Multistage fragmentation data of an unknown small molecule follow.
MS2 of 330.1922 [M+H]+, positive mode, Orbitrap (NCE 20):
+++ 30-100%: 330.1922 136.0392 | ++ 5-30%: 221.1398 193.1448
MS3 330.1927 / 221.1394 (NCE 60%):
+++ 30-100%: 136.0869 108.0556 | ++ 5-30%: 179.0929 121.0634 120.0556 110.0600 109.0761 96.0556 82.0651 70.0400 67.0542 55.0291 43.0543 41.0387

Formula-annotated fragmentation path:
C17H24N5O2+, minus C6H7NO gives C11H17N4O+
Anyone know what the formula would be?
C17H23N5O2
Annotated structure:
CCCn1cnnc1C1CCN(C(=O)c2ccc(OC)nc2)CC1
Exam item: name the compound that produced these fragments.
2-METHOXY-5-[4-(4-PROPYL-4H-1,2,4-TRIAZOL-3-YL)PIPERIDINE-1-CARBONYL]PYRIDINE
